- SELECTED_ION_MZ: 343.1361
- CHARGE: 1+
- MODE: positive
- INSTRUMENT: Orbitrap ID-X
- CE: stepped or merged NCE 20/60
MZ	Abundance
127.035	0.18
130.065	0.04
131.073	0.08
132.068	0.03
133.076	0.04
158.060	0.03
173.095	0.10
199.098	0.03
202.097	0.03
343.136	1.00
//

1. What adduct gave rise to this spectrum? [M+H]+
2. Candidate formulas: C18H16F2N4O (-1.2 ppm), C15H25F3OS2 (-3.1 ppm), C14H25Cl2FN2O2 (+3.2 ppm); 33 CHNOPSFCl formulas within 5 ppm
3. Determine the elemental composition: C18H16F2N4O
4. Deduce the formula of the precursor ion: C18H17F2N4O+
5. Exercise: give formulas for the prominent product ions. 202.097 C11H12N3O+; 173.095 C10H11N3+; 127.035 C7H5F2+
6. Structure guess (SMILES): Cc1cc(C)n(-c2ccc(C(=O)NCc3cc(F)cc(F)c3)cn2)n1
7. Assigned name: N-[(3,5-DIFLUOROPHENYL)METHYL]-6-(3,5-DIMETHYL-1H-PYRAZOL-1-YL)PYRIDINE-3-CARBOXAMIDE
